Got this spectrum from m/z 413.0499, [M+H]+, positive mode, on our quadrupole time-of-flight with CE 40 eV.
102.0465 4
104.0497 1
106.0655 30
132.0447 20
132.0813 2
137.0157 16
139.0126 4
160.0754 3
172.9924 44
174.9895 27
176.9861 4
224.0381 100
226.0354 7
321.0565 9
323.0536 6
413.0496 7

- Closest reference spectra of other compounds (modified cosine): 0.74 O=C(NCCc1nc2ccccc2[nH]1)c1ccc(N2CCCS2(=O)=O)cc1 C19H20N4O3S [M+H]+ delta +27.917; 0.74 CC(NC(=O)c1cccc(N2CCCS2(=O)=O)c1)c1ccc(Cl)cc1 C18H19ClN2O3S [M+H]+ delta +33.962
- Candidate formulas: C18H18Cl2N2O3S (+2.7 ppm), C13H16Cl2F2N6OS (-6.1 ppm), C13H18ClF4O6P (-9.6 ppm); 285 CHNOPSFCl formulas within 10 ppm
- What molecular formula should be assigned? C18H18Cl2N2O3S
- Which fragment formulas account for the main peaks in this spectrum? 224.0381 C10H10NO3S+; 172.9924 C8H7Cl2+; 137.0157 C8H6Cl+; 132.0447 C8H6NO+; 106.0655 C7H8N+
- Deduced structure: O=C(NCCc1ccc(Cl)cc1Cl)c1ccc(N2CCCS2(=O)=O)cc1
- Library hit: N-[2-(2,4-dichlorophenyl)ethyl]-4-(1,1-dioxo-1lambda6,2-thiazolidin-2-yl)benzamide
